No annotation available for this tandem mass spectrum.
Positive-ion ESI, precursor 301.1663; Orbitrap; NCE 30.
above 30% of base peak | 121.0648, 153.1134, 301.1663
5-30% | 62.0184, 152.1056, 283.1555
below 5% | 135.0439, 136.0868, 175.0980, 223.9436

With [M+H]+ as the ion type, we get M = 301.1663 - 1.0073 = 300.1590.
Exam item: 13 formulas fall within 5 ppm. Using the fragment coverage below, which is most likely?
C9H20N10S -1.0 ppm, 67%
C16H20N4O2 +1.3 ppm, 95%
C13H21FN4O3 -2.5 ppm, 93%
C16H28OS2 +2.9 ppm, 34%
C11H21ClN8 +4.2 ppm, 87%
Fragment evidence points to C16H20N4O2; deviation +1.3 ppm, 9 rings plus double bonds.
So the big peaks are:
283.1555 C16H19N4O+, loss of water (H2O)
175.0980 C9H11N4+, loss of C7H10O2
153.1134 C7H13N4+, loss of C9H8O2
152.1056 C7H12N4+, loss of C9H9O2
136.0868 C7H10N3+, loss of C9H11NO2
121.0648 C8H9O+, loss of C8H12N4O; methoxybenzyl
Cleaved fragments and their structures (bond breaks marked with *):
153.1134 *NCc1ccnc(N(C)C)n1
152.1056 *NCc1ccnc(N(C)C)n1
136.0868 *Cc1ccnc(N(C)C)n1
121.0648 *Cc1ccc(OC)cc1
Taken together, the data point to COc1ccc(CC(=O)NCc2ccnc(N(C)C)n2)cc1 (C16H20N4O2).
